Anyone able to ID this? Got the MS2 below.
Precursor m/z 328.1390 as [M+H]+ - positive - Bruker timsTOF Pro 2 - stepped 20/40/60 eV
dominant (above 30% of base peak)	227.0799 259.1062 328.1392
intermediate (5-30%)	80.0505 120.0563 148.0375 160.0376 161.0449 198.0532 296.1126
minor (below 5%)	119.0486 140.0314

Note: [M+H]+ assumed; M = 328.1390 - 1.0073 = 327.1317 Da.
Formula: C14H16F3N5O, +3.1 ppm, RDBE 8 (one of 40 candidates at 10 ppm).
Explained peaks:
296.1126 C13H13F3N5+, loss of methanol (CH4O)
259.1062 C12H14F3N2O+, loss of C2H3N3
227.0799 C11H10F3N2+, loss of C3H7N3O
160.0376 C7H5F3N+, loss of C7H12N4O
148.0375 C6H5F3N+, loss of C8H12N4O
Which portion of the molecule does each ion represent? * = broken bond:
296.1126 *C1CC(c2ncn[nH]2)N(Cc2ccc(C(F)(F)F)cn2)C1
259.1062 *C1CC(OC)CN1Cc1ccc(C(F)(F)F)cn1
227.0799 *C1CC(*)N(Cc2ccc(C(F)(F)F)cn2)C1
160.0376 *Cc1ccc(C(F)(F)F)cn1
ID: COC1CC(c2ncn[nH]2)N(Cc2ccc(C(F)(F)F)cn2)C1  FORMULA: C14H16F3N5O
